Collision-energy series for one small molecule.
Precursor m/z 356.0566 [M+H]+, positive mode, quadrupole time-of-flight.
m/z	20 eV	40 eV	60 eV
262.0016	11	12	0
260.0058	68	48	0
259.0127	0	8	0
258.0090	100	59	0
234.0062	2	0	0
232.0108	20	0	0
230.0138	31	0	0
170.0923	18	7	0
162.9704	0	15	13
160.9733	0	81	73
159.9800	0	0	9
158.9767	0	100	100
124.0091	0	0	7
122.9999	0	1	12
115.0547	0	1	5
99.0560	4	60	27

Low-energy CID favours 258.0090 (C11H10Cl2NO2+), whereas high-energy CID favours 158.9767 (C7H5Cl2+).
1. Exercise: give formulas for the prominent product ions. 258.0090 C11H10Cl2NO2+; 230.0138 C10H10Cl2NO+; 170.0923 C7H12N3O2+; 158.9767 C7H5Cl2+; 122.9999 C7H4Cl+; 99.0560 C4H7N2O+
2. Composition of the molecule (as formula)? C15H15Cl2N3O3
3. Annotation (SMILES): Cc1cc(NC(=O)CN(C)C(=O)Cc2ccc(Cl)c(Cl)c2)no1
4. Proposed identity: 2-[2-(3,4-dichlorophenyl)-N-methylacetamido]-N-(5-methyl-1,2-oxazol-3-yl)acetamide
